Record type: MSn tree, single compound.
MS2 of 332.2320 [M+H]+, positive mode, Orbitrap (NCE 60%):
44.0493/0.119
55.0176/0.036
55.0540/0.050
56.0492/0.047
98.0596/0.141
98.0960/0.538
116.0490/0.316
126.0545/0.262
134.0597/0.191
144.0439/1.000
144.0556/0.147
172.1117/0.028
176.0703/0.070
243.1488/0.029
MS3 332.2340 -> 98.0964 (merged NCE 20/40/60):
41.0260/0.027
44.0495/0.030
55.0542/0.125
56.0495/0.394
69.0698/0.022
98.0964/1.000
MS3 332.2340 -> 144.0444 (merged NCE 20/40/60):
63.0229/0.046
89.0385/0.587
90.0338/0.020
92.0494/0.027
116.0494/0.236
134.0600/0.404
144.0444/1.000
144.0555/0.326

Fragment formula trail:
C19H30N3O2+ -(C13H18N2O2)-> C6H12N+
C19H30N3O2+ -(C10H24N2O)-> C9H6NO+
Question: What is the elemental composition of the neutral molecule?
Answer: C19H29N3O2
Question: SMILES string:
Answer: CC(C)c1ccc(NC(=O)CCC(=O)NCCN2CCCC2)cc1
